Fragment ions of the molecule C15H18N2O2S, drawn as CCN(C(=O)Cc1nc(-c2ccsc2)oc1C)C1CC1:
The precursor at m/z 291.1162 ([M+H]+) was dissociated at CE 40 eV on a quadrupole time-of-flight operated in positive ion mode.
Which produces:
86.097:0.20[C5H12N+] 110.006:0.53 110.990:0.11 112.076:0.03[C6H10NO+] 178.033:1.00[C9H8NOS+] 206.028:0.03[C10H8NO2S+]
CCS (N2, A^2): 168.6
